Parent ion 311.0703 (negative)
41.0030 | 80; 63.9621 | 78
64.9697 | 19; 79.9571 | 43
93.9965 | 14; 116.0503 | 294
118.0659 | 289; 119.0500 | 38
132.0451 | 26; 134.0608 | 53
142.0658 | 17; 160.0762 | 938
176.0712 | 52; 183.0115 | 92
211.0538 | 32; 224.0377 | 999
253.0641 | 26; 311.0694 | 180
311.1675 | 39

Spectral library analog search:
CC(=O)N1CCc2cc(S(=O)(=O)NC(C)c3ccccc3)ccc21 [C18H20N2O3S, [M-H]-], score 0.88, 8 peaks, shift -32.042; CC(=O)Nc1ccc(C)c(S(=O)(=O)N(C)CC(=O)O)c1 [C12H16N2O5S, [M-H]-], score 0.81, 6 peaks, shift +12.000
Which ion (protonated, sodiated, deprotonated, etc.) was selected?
[M-H]-
Determine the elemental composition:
C13H16N2O5S
Structure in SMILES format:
CC(=O)N1CCc2ccc(S(=O)(=O)N(C)CC(=O)O)cc21
MS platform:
Orbitrap ID-X, MSn scans merged into one pseudo-MS2
CE:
NCE 20/30/40/45/60 merged
